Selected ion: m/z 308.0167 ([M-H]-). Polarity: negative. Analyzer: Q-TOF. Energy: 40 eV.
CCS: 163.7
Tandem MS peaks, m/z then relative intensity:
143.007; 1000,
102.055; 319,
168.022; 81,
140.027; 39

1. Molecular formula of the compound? C11H13ClFNO4S
2. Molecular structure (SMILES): O=C(O)C(C)N(C)S(=O)(=O)Cc1c(F)cccc1Cl
